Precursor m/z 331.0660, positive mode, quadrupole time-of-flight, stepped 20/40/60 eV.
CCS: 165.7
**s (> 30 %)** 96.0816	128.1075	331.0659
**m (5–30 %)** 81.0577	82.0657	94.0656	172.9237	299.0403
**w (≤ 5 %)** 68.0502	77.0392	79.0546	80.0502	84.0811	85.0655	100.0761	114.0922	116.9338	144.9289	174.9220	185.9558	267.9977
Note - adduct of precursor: [M+H]+
Candidate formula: C13H19BrN2O3
Give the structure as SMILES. COC1CC(CN(C)C(=O)c2coc(Br)c2)N(C)C1
Which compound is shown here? 5-bromo-N-{[(2S,4S)-4-methoxy-1-methylpyrrolidin-2-yl]methyl}-N-methylfuran-3-carboxamide
